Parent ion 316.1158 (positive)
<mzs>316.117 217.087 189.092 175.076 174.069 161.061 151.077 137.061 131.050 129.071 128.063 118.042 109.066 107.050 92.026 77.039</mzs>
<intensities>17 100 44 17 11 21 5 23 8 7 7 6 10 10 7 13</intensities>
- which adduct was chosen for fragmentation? [M+H]+
- Identify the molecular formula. C15H16F3NO3
- SMILES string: COc1ccc2c(c1)C1(CCO2)CC1C(=O)NCC(F)(F)F
- MS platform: Bruker timsTOF Pro 2
- Which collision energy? 20/40/60 eV combined
- CCS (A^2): 164.9
